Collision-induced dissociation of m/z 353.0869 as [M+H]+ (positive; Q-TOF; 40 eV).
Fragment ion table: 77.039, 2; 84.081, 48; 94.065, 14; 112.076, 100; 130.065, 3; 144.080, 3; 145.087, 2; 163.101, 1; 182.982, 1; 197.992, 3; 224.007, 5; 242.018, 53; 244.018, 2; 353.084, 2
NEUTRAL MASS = 352.0786
FORMULA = C16H21BrN2O2
FRAGMENTS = 242.018 C10H13BrNO+; 224.007 C10H11BrN+; 112.076 C6H10NO+; 94.065 C6H8N+; 84.081 C5H10N+
NAME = 2-(2-bromophenyl)-4-(piperidine-4-carbonyl)morpholine
SMILES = O=C(C1CCNCC1)N1CCOC(c2ccccc2Br)C1
